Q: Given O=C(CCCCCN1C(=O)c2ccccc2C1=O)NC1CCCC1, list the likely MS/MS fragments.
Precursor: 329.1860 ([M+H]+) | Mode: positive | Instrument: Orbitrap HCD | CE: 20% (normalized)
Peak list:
**HIGH [>30%]** 329.184 [C19H25N2O3+],86.096 [C5H12N+]
**MID [5-30%]** 244.096 [C14H14NO3+],273.121 [C15H17N2O3+]
**LOW [<5%]** 97.064 [C6H9O+],226.086,256.095 [C15H14NO3+],148.039 [C8H6NO2+],255.110 [C15H15N2O2+]
